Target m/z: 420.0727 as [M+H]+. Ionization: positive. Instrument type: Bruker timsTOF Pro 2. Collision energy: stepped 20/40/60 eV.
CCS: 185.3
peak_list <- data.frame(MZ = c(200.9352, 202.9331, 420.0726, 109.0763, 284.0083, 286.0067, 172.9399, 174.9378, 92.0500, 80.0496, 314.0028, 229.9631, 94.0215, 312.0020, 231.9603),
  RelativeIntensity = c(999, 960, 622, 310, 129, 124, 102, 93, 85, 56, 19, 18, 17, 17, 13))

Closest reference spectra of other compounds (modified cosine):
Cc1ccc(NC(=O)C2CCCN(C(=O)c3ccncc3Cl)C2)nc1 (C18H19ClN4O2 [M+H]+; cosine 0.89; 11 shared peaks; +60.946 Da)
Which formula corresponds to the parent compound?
C19H19BrFN3O2
Give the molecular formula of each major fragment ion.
284.0083 C12H12BrFNO+, 200.9352 C7H3BrFO+, 172.9399 C6H3BrF+, 109.0763 C6H9N2+, 92.0500 C6H6N+, 80.0496 C5H6N+
Candidate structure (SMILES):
O=C(NCc1cccnc1)C1CCN(C(=O)c2ccc(Br)cc2F)CC1
